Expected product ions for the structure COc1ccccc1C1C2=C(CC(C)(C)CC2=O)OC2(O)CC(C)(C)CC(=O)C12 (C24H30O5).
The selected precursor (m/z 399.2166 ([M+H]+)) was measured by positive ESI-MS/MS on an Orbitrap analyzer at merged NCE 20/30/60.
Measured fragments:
msms <- data.frame(Mz = c(43.0177, 55.0539, 59.0488, 83.0487, 85.0280, 85.0644, 97.0280, 105.0694, 107.0487, 123.0800, 133.0644, 141.0906, 157.0642, 159.0801, 161.0593, 199.1112, 203.0697, 259.1326, 291.1592, 399.2167),
  intensity = c(3, 3, 4, 20, 5, 4, 5, 4, 45, 3, 5, 90, 3, 9, 9, 5, 5, 100, 8, 3),
  label = c("C2H3O+", "C4H7+", "C3H7O+", "C5H7O+", "C4H5O2+", "C5H9O+", "C5H5O2+", "C8H9+", "C7H7O+", "C8H11O+", "C9H9O+", "C8H13O2+", "C11H9O+", "C11H11O+", "C10H9O2+", "C14H15O+", "C12H11O3+", "C16H19O3+", "C17H23O4+", "C24H31O5+"))
